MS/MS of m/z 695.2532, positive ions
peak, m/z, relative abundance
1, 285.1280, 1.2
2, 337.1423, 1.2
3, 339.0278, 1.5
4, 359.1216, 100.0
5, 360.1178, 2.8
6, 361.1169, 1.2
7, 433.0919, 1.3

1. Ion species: [2M+Na]+
2. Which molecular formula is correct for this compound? C16H20N2O6
3. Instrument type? Bruker timsTOF Pro 2
4. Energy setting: 20/40/60 eV combined
5. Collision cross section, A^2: 248.1
